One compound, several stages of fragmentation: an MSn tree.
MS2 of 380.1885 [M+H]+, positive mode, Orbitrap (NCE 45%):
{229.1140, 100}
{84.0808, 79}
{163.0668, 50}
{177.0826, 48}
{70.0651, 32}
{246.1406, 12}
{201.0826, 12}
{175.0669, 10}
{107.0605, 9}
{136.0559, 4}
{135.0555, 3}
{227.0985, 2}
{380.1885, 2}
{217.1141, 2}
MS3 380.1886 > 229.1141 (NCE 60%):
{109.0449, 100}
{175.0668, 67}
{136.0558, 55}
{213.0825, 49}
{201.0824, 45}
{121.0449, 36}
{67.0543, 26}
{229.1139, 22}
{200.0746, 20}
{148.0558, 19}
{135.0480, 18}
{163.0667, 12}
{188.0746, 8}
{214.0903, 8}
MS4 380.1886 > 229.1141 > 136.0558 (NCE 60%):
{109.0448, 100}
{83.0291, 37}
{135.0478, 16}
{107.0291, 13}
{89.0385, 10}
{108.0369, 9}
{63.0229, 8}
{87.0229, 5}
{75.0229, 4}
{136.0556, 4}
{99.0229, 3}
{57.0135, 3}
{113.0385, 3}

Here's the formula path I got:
C21H23FN5O+ -(C7H9N3O)-> C14H14FN2+
formula: C21H22FN5O
smiles: O=C(CCc1cncnc1)N1CCCCC1c1ncc(-c2cccc(F)c2)[nH]1
